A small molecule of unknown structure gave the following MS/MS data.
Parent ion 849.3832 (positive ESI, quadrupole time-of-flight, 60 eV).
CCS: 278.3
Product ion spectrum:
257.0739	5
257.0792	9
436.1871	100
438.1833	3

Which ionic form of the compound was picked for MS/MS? [2M+Na]+
Which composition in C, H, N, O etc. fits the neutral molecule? C20H24FN7O2
Give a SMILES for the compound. CC(C)C(NC(=O)NC1CCC(c2ccc(F)cc2)C1)c1nc(-c2nnc[nH]2)no1
